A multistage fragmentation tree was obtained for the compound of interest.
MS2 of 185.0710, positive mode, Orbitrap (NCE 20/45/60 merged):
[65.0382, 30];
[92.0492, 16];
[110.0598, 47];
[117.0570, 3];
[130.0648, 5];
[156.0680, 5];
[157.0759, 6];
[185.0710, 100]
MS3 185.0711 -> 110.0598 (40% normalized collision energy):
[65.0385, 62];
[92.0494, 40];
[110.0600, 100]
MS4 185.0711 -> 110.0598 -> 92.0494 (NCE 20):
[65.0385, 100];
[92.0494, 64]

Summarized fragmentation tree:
C11H9N2O+ -(C5HN)-> C6H8NO+ -(H2O)-> C6H6N+
Question: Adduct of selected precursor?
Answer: [M+H-H2O]+
Question: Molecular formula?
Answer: C11H10N2O2
Question: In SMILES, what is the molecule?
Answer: c1ccc(C(=O)O)n1Cc1ccccn1
